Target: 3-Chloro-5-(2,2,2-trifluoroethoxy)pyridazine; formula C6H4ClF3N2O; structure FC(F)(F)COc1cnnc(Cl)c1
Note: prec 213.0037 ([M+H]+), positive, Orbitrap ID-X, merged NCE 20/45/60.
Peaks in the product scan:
68.013 , 44
101.998 , 10
129.993 , 5
131.001 , 29
213.004 , 100
